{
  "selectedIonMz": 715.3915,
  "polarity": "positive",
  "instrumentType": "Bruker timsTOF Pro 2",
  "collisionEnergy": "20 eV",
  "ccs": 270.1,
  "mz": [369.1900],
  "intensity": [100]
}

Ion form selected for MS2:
[2M+Na]+
Neutral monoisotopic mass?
346.2005
Which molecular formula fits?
C18H26N4O3
Determine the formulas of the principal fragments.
369.1900 C18H26N4NaO3+
RDB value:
8
